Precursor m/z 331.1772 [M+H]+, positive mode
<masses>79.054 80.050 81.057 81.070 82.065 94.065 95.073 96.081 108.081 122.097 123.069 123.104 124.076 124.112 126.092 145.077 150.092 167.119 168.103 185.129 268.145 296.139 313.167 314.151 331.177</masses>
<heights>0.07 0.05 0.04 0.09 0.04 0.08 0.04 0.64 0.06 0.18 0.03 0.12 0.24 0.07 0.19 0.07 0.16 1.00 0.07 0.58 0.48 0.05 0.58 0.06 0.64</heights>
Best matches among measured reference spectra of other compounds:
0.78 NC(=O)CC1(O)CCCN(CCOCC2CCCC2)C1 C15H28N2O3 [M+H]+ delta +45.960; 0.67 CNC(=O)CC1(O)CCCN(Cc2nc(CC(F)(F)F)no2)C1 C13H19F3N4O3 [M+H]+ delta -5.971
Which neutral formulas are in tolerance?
C11H28Cl2N6O (-0.7 ppm), C17H22N4O3 (+2.2 ppm), C14H29ClF2N2S (-2.7 ppm); 39 CHNOPSFCl formulas within 10 ppm
What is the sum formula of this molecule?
C17H22N4O3
Which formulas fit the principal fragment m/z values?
313.167 C17H21N4O2+, 268.145 C16H18N3O+, 185.129 C9H17N2O2+, 167.119 C9H15N2O+, 126.092 C7H12NO+, 124.076 C7H10NO+, 122.097 C8H12N+, 96.081 C6H10N+
Elucidated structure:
CC(C(=O)Nc1ccccc1C#N)N1CCCC(O)(CC(N)=O)C1
Which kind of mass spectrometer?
Bruker timsTOF Pro 2
CE:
stepped 20/40/60 eV
CCS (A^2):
179.3
